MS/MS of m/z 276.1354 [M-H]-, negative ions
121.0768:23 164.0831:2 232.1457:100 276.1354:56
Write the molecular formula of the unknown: C14H19N3O3
Formula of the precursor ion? C14H18N3O3-
Annotated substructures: carboxylic acid, amide, pyrrolidine
2D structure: Cc1nc(C)c(C(=O)N2CC(C)C(C(=O)O)C2)nc1C
Which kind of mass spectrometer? Bruker timsTOF Pro 2
Energy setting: stepped 20/40/60 eV
Collision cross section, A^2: 174.6
